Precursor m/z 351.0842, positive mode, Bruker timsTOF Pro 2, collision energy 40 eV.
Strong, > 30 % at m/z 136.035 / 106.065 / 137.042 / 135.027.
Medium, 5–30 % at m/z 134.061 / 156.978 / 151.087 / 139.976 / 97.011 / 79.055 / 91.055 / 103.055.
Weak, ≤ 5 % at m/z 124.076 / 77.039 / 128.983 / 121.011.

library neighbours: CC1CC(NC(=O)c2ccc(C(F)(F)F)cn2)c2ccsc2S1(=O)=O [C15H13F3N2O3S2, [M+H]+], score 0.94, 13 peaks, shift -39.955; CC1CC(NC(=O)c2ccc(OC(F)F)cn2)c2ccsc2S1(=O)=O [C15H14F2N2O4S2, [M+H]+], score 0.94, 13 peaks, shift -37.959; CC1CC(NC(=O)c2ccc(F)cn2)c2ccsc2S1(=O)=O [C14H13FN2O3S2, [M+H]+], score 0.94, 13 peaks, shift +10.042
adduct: [M+H]+
neutral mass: 350.0759
formula: C16H18N2O3S2
precursor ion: C16H19N2O3S2+
fragments: 137.042 C8H9S+, 136.035 C8H8S+, 106.065 C7H8N+
groups: amide, sulfone, pyridine, thiophene
smiles: c1cc2c(s1)S(=O)(=O)C(C)CC2NC(=O)c1cccc(CC)n1
name: 6-ethyl-N-[(2S,4S)-2-methyl-1,1-dioxo-2H,3H,4H-1lambda6-thieno[2,3-b]thiopyran-4-yl]pyridine-2-carboxamide
